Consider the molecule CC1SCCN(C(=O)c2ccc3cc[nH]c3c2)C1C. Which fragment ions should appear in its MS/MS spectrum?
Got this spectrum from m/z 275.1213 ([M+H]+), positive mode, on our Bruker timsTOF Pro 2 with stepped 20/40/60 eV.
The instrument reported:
89.0385 <12>
116.0499 <59> (C8H6N+)
144.0449 <100> (C9H6NO+)
275.1220 <2> (C15H19N2OS+)
CCS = 163.7
